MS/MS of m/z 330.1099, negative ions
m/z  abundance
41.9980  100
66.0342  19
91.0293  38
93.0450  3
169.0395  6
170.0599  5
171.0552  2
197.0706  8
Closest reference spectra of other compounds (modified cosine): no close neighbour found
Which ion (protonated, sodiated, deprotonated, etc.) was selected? [M-H]-
Neutral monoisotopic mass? 331.1168
Formula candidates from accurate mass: C16H17N3O5 (+1.1 ppm), C11H20F3N3O3S (-1.7 ppm), C10H23Cl2N5O3 (-1.9 ppm), C17H13N7O (-3.0 ppm); 26 CHNOPSFCl formulas within 5 ppm
Write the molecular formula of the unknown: C16H17N3O5
Fragment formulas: 41.9980 CNO-
Canonical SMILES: O=C(Nc1ccn(C2CC(O)C(CO)O2)c(=O)n1)c1ccccc1
Annotated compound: N4-Benzoyl-2'-deoxycytidine
Instrument: Orbitrap ID-X
Which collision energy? NCE 60
